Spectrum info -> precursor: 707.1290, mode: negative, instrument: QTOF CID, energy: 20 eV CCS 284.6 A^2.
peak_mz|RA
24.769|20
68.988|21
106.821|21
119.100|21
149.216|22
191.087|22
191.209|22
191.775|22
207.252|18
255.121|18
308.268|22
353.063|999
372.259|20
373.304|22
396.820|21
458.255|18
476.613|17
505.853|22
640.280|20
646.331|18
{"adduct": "[2M-H]-", "formula": "C15H15FN2O5S", "precursor_ion": "C30H29F2N4O10S2-", "smiles": "NS(=O)(=O)c1cc(C(=O)Nc2cc(F)ccc2OCC2CC2)co1"}
